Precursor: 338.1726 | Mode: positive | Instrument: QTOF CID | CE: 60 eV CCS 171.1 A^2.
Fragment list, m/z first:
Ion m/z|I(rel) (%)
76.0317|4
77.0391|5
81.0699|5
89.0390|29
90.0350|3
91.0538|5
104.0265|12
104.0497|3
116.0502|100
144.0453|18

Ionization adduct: [M+H]+. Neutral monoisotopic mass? 337.1651. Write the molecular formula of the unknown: C17H19N7O. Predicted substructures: amide; benzene ring; piperidine. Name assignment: 1-[2-(1H-1,2,3-triazol-1-yl)benzoyl]-3-[(1H-1,2,4-triazol-1-yl)methyl]piperidine. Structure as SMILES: O=C(c1ccccc1-n1ccnn1)N1CCCC(Cn2cncn2)C1.
